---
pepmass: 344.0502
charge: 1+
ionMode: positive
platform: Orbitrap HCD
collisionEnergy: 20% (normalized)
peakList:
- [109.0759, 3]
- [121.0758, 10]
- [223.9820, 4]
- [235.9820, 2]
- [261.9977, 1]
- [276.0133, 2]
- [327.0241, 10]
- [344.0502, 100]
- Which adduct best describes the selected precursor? [M+H]+
- Monoisotopic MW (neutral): 343.0433
- Composition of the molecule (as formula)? C15H14BrN5
- Formula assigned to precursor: C15H15BrN5+
- Neutral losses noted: H3N (ammonia) to 327.0241
- Candidate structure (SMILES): Brc1ccc2ncnc(N3CC(Cn4ccnc4)C3)c2c1
- Which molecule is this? 6-bromo-4-{3-[(1H-imidazol-1-yl)methyl]azetidin-1-yl}quinazoline
